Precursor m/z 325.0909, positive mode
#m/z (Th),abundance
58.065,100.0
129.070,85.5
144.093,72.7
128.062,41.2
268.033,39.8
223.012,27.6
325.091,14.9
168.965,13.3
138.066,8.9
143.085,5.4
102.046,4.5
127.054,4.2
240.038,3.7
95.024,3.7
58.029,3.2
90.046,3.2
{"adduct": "[M+H]+", "formula": "C15H21BrN2O", "fragments": "268.033 C12H15BrNO+, 144.093 C11H12+, 129.070 C10H9+, 128.062 C10H8+, 58.065 C3H8N+", "rdbe": "6", "smiles": "CC(C)(N)C(=O)NCC1(Cc2cccc(Br)c2)CC1", "instrument": "Orbitrap ID-X, MSn scans merged into one pseudo-MS2", "collision_energy": "merged NCE 15/20/40/60"}
